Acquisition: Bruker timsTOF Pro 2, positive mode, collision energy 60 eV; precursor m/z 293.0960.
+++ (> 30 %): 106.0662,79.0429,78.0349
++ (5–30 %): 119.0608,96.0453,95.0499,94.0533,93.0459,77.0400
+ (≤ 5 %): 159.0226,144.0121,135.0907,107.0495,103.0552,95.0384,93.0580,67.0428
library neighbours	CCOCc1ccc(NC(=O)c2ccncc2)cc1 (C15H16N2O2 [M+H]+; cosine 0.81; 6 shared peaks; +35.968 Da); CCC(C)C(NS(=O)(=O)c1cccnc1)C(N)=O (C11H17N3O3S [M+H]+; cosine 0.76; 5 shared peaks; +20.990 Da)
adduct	[M+H]+
candidate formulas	C14H16N2O3S (+1.9 ppm), C15H9FN6 (+5.0 ppm), C12H13FN6S (-6.6 ppm); 46 CHNOPSFCl formulas within 10 ppm
formula	C14H16N2O3S
precursor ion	C14H17N2O3S+
diagnostic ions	77.0400 = phenyl
smiles	CC(CNS(=O)(=O)c1cccnc1)Oc1ccccc1
